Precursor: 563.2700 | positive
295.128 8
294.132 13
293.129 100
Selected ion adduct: [2M+Na]+. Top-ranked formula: C13H22N2O2S. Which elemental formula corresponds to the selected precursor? C26H44N4NaO4S2+. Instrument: Bruker timsTOF Pro 2. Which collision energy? 40 eV. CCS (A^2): 243.4.
